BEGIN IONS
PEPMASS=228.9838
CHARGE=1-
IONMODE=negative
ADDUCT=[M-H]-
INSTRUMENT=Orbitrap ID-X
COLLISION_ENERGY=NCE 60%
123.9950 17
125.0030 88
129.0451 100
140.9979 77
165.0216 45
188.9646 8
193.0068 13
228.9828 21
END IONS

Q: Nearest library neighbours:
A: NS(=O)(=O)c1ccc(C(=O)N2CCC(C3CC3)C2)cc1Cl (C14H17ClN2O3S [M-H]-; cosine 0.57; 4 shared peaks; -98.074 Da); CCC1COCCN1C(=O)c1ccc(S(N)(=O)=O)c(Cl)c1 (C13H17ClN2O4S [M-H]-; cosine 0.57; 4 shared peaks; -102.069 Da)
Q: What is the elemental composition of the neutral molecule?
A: C8H7ClN2O2S
Q: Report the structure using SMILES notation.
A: CC1=NS(=O)(=O)c2cc(Cl)ccc2N1
Q: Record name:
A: diazoxide
